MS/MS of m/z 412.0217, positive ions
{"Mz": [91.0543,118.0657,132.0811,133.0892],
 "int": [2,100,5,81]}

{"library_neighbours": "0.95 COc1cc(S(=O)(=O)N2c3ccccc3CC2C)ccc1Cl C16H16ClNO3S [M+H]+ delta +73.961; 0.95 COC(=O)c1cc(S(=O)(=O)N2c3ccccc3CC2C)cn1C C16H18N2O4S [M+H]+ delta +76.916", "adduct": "[M+H]+", "neutral_mass": "411.0140", "formula": "C17H18BrNO4S", "rdbe": "9", "smiles": "C1(C)Cc2ccccc2N1S(=O)(=O)c1cc(OC)c(Br)cc1OC", "instrument": "Bruker timsTOF Pro 2", "collision_energy": "40 eV", "ccs": "180.2"}
